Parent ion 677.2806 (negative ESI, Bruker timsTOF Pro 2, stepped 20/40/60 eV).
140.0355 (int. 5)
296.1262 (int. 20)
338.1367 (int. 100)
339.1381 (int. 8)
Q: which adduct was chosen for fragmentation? [2M-H]-. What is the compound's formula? C15H21N3O6. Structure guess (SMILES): CC(=O)N(CC(=O)O)CC1CN(C(=O)c2c(C)noc2C)CCO1.
